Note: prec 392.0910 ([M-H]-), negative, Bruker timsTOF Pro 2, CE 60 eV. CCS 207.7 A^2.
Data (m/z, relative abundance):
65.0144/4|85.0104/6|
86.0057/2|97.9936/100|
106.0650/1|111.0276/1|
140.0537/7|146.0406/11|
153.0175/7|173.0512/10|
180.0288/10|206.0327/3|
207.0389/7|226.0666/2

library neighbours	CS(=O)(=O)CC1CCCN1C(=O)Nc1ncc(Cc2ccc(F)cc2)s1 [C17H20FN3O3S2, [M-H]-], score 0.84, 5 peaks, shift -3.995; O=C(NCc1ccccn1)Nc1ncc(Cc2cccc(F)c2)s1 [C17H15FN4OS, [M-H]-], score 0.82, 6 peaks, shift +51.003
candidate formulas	C18H20FN3O2S2 (+0.5 ppm), C18H17F6NS (-0.8 ppm), C13H23F3NO5PS (-1.0 ppm), C12H22F3N3O4S2 (-5.4 ppm); 156 CHNOPSFCl formulas within 10 ppm
formula	C18H20FN3O2S2
precursor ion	C18H19FN3O2S2-
fragments	207.0389 C10H8FN2S-; 140.0537 C7H10NS-; 97.9936 C3H2N2S-; 65.0144 C3HN2-
groups	urea; benzene ring; thiazole; aryl fluoride
smiles	O=C(Nc1ncc(Cc2ccc(F)cc2)s1)N1CCC2CCC(C1)S2=O
